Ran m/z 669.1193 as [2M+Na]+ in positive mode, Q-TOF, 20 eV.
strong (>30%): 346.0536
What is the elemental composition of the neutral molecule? C12H15F2NO5S
